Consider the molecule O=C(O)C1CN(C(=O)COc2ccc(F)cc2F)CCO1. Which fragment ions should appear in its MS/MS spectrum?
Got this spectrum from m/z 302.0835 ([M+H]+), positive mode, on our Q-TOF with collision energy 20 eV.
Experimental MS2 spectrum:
(86.0605, 105)  (98.0610, 32)  (127.0637, 458)  (130.0498, 33)
(131.0589, 47)  (132.0670, 43)  (143.0312, 82)  (144.0660, 150)
(173.0689, 117)  (228.0836, 62)  (256.0781, 999)  (302.0839, 695)
